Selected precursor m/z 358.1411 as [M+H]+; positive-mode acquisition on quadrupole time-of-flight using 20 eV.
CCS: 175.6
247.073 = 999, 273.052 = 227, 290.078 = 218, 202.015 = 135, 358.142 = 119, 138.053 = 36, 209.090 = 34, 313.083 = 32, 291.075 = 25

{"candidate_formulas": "C21H18F3NO (-0.6 ppm), C13H22F3N3O3S (+1.2 ppm), C12H20N7O4P (+6.7 ppm), C12H24FN3O6S (-8.9 ppm), C16H25ClN3O2P (-9.7 ppm); 71 CHNOPSFCl formulas within 10 ppm", "formula": "C13H22F3N3O3S", "fragments": "290.078 C8H15F3N3O3S+; 273.052 C8H12F3N2O3S+; 247.073 C7H14F3N2O2S+", "groups": "sulfonamide, urea, pyrrolidine, trifluoromethyl", "smiles": "CCC=CCNC(=O)N1CC(C(F)(F)F)C(S(=O)(=O)N(C)C)C1"}
